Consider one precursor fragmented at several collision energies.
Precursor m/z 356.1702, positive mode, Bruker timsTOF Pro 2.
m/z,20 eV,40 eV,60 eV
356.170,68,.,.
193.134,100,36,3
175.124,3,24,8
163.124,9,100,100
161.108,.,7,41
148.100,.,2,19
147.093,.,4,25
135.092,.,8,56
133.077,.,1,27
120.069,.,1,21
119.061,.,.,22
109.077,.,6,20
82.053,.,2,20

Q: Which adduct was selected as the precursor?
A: [M+H]+
Q: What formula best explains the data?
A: C16H20F3N5O
Q: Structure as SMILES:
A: CCn1ccnc1C(Nc1nccc(C(F)(F)F)n1)C1CCOCC1
